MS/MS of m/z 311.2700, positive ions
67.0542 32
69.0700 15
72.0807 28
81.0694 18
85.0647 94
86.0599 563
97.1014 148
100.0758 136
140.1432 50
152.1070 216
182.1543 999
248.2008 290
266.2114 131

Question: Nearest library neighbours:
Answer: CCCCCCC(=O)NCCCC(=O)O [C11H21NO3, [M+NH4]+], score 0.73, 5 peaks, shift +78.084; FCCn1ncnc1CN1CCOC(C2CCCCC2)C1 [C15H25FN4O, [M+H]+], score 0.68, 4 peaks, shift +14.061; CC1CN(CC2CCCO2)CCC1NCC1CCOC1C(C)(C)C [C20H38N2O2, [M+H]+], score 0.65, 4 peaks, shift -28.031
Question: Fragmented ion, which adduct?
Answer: [M+H]+
Question: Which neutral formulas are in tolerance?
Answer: C18H34N2O2 (+2.2 ppm), C11H31FN8O (+7.2 ppm), C13H32F2N6 (-9.4 ppm)
Question: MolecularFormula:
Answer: C18H34N2O2
Question: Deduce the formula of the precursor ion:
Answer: C18H35N2O2+
Question: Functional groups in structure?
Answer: amide; alcohol; tertiary amine
Question: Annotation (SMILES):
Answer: C1(CN(CCN(C)C)C(=O)CC2(O)CCCC2)CCCCC1
Question: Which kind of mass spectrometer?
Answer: Bruker timsTOF Pro 2
Question: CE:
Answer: 40 eV
Question: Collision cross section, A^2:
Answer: 181.8
